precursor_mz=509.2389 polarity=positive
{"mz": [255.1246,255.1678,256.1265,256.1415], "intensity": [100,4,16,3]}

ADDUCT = [2M+H]+
FORMULA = C14H14N4O
FRAGMENTS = 255.1246 C14H15N4O+
RDBE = 10
INSTRUMENT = Bruker timsTOF Pro 2
COLLISION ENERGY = 20 eV
CCS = 225.8
